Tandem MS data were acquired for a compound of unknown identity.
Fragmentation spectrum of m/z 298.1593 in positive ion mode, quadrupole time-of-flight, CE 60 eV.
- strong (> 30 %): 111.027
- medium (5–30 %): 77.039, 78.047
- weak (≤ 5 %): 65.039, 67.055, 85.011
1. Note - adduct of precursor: [M+H]+
2. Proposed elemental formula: C14H23N3O2S
3. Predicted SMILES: Cc1csc(CNC(=O)N2CCOC(CN(C)C)C2)c1
4. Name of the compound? 2-[(dimethylamino)methyl]-N-[(4-methylthiophen-2-yl)methyl]morpholine-4-carboxamide
